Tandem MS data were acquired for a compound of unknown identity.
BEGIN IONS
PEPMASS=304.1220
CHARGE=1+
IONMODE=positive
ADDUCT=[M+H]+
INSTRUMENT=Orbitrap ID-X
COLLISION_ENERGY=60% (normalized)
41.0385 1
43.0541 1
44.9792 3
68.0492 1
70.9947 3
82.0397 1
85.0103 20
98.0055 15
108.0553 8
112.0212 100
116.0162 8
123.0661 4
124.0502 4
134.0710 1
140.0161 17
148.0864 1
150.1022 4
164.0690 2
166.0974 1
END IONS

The [M+H]+ assignment implies a neutral mass of 304.1220 - 1.0073 = 303.1147 Da.
Mass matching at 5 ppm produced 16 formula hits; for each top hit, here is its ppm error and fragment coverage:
C11H15F2N5O3 +1.4 ppm, 15%
C9H17F4N5S +2.1 ppm, 75%
C14H17N5OS -2.2 ppm, 100%
C13H21NO5S +2.2 ppm, 87%
The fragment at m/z 123.0661 argues against C13H21NO5S, since only C14H17N5OS gives a fit, namely C5H7N4+.
Fragment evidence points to C14H17N5OS; deviation -2.2 ppm, 9 rings plus double bonds.
Main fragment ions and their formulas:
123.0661 C5H7N4+, loss of C9H11NOS
112.0212 C5H6NS+, loss of C9H12N4O
98.0055 C4H4NS+, loss of C10H14N4O
Here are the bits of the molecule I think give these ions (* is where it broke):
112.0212 *CCc1cscn1
98.0055 *Cc1cscn1
It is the C14H17N5OS compound drawn as CC(C)c1nn(C)cc1-c1noc(CCc2cscn2)n1.
